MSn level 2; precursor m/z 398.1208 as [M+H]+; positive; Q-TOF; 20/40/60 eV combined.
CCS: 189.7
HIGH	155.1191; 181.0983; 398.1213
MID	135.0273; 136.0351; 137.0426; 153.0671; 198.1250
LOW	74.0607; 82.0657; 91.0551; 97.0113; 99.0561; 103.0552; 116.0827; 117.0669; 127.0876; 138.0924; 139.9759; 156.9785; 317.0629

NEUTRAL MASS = 397.1130
FORMULA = C17H23N3O4S2
PRECURSOR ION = C17H24N3O4S2+
FRAGMENTS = 181.0983 C9H13N2O2+, 155.1191 C8H15N2O+, 135.0273 C8H7S+
GROUPS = amide, sulfone, urea, thiophene
SMILES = CC1CC(NC(=O)N2CC(NC(=O)C3CCC3)C2)c2ccsc2S1(=O)=O
